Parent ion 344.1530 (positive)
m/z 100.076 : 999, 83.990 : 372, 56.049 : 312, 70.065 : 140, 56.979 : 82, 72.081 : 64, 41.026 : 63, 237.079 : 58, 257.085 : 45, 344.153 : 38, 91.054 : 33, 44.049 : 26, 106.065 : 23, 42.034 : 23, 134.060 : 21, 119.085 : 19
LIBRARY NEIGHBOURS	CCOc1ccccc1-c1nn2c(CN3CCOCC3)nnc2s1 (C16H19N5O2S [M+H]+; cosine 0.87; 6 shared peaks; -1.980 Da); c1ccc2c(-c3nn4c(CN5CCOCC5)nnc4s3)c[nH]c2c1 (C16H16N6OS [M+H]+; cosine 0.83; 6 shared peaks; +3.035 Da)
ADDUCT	[M+H]+
CANDIDATE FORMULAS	C15H23FN3O3P (-1.1 ppm), C13H26FNO6S (-2.2 ppm), C17H21N5OS (-2.8 ppm), C17H27ClNO2P (-3.1 ppm), C9H19F6N5O2 (+4.2 ppm); 24 CHNOPSFCl formulas within 5 ppm
FORMULA	C17H21N5OS
FRAGMENTS	257.085 C13H13N4S+; 100.076 C5H10NO+; 91.054 C7H7+; 72.081 C4H10N+; 70.065 C4H8N+; 56.049 C3H6N+; 41.026 C2H3N+
DIAGNOSTIC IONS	100.076 = methylene-morpholinium; 91.054 = benzyl/tropylium
SMILES	CCC(c1ccccc1)c1nn2c(CN3CCOCC3)nnc2s1
INSTRUMENT	Orbitrap ID-X, MSn scans merged into one pseudo-MS2
COLLISION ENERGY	stepped or merged NCE 20/30/40/60
